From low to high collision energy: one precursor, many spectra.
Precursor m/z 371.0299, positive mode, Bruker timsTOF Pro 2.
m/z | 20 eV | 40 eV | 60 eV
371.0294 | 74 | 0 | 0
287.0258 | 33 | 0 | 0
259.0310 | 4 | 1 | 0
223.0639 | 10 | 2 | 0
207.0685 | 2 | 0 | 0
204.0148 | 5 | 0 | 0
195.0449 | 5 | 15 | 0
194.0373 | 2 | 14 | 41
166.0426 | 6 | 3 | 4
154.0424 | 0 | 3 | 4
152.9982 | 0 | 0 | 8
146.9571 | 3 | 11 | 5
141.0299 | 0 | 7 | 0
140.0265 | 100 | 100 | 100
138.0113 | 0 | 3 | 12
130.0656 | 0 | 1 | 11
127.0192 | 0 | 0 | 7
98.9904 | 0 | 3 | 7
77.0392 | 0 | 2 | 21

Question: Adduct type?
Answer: [M+H]+
Question: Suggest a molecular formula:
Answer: C15H15ClN2O3S2
Question: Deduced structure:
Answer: CN(C1CCN(c2ccccc2Cl)C1=O)S(=O)(=O)c1cccs1
